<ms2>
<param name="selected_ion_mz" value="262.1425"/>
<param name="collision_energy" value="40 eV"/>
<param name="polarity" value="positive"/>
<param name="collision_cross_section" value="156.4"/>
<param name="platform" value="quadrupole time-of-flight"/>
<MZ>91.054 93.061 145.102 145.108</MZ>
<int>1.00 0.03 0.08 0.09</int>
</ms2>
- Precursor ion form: [M+H]+
- Give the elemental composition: C15H19NO3
- Assign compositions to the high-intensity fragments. 145.108 C7H15NO2+, 145.102 C11H13+, 91.054 C7H7+
- Present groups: carboxylic acid; amide; benzene ring
- Structure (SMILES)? O=C(N(C)CC(=O)O)C1(c2ccccc2)CCCC1
